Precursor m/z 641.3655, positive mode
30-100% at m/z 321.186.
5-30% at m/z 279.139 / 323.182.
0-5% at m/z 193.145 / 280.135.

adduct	[2M+H]+
formula	C15H24N6S
groups	piperidine
smiles	CC(C)c1nsc(N2CCC(c3nncn3C(C)C)CC2)n1
instrument	Bruker timsTOF Pro 2
collision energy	40 eV
ccs	244.7
